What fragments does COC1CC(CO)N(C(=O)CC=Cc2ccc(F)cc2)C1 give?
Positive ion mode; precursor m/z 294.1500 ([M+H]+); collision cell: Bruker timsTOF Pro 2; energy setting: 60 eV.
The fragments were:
{"peaks": [[67.042, 4.2, "C4H5N+"], [80.050, 7.8, "C5H6N+"], [82.065, 16.6, "C5H8N+"], [83.030, 6.2], [89.038, 2.1], [100.077, 10.4, "C5H10NO+"], [109.045, 60.9, "C7H6F+"], [115.055, 100.0], [125.038, 2.6, "C10H5+"], [133.046, 56.2, "C9H6F+"], [135.061, 49.3, "C9H8F+"], [145.045, 6.5, "C10H6F+"]]}
Ion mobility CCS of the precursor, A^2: 167.1
